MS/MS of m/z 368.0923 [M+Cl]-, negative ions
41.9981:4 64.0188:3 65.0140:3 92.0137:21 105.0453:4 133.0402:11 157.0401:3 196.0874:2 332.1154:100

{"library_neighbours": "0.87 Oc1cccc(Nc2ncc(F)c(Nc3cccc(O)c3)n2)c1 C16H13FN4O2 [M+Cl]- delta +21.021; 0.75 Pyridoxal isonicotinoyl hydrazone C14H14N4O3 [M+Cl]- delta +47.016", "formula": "C18H15N5O2", "fragments": "332.1154 C18H14N5O2-, 133.0402 C7H5N2O-, 105.0453 C6H5N2-, 65.0140 C3HN2-, 41.9981 CNO-", "neutral_losses": "ClH (hydrogen chloride) to 332.1154", "diagnostic_ions": "41.9981 = cyanate", "smiles": "c1c(-c2ccoc2)n[nH]c1C(=O)Nc1cccc(-n2ccc(C)n2)c1", "instrument": "Orbitrap ID-X", "collision_energy": "NCE 15/20/60 merged"}
